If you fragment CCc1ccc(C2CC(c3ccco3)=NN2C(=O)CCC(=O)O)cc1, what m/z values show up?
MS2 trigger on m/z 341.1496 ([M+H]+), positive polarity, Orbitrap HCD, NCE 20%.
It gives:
173.107 100.0
224.107 9.1
241.133 17.7
323.139 42.1
341.148 8.2
